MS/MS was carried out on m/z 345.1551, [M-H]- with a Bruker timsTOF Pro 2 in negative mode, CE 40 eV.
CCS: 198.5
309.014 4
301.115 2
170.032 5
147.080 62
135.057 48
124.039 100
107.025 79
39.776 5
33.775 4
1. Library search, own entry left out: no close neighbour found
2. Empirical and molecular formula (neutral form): C15H21F3N4O2
3. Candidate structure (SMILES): Cc1noc(C2CC2)c1NC(=O)N1CCCN(CC(F)(F)F)CC1
